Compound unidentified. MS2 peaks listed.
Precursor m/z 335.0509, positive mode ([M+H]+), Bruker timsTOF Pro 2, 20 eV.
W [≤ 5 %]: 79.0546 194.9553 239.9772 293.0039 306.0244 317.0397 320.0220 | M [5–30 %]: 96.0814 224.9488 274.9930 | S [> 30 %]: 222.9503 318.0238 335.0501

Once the [M+H]+ adduct is accounted for, M = 335.0509 - 1.0073 = 334.0436 Da.
The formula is C14H15BrN4O (+2.1 ppm, RDBE 9).
The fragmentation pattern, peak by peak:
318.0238 C14H13BrN3O+, loss of ammonia (H3N)
274.9930 C11H8BrN4+, loss of C3H8O
222.9503 C8H4BrN2O+, loss of C6H12N2
96.0814 C6H10N+, loss of C8H6BrN3O
Structural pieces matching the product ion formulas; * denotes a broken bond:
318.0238 *C12CCC1CN(C(=O)c1ccc3c(Br)cnn3c1)C2
222.9503 *C(=O)c1ccc2c(Br)cnn2c1
Answer: C14H15BrN4O, NC12CCC1CN(C(=O)c1ccc3c(Br)cnn3c1)C2
